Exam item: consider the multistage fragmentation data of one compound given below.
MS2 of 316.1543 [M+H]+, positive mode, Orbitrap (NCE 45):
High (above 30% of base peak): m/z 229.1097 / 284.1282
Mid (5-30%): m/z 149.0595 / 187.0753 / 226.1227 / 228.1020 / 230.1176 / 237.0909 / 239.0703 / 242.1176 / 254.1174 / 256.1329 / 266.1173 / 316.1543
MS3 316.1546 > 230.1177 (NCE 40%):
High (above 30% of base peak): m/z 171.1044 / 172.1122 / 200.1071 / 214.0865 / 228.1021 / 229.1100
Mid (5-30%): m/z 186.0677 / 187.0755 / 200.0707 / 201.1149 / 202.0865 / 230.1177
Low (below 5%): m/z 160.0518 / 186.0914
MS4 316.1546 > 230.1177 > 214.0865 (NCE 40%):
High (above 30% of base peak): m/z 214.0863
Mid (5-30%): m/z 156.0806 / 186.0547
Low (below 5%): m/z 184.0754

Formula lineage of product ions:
C18H22NO4+ -(C4H6O2)-> C14H16NO2+ -(CH4)-> C13H12NO2+
Formula: C18H21NO4
Np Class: Alkaloids > Tyrosine alkaloids > Cephalotaxus alkaloids
Smiles: c12cc3c(cc1C1C(O)C(OC)=CC14CCCN4CC2)OCO3
Name: Cephalotaxine
Main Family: Taxaceae
